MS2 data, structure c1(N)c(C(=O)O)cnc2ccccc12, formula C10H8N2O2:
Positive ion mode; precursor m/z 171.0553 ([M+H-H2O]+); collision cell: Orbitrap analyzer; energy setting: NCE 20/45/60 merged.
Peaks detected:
1) 75.0225 / 7
2) 89.0382 / 20
3) 95.0489 / 7
4) 102.0335 / 8
5) 116.0492 / 14
6) 119.0488 / 5
7) 120.0441 / 10
8) 128.0492 / 61 [C9H6N+]
9) 129.0445 / 23
10) 171.0554 / 100 [C10H7N2O+]
